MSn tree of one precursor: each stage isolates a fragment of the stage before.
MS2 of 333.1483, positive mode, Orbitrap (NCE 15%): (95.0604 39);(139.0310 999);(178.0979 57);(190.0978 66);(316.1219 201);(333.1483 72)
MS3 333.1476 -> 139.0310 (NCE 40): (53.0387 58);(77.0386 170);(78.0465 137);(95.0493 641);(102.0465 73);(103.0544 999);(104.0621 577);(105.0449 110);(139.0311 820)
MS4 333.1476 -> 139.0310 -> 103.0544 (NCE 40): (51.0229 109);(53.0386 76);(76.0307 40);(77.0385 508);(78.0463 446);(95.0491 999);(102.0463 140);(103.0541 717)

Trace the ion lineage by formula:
C17H22ClN4O+ -(C9H14N4O)-> C8H8Cl+ -(ClH)-> C8H7+
Adduct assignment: [M+H]+
Which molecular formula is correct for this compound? C17H21ClN4O
Propose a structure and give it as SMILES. Cc1cc(Cl)ccc1CNC1CCC(=O)NC1c1ccnn1C
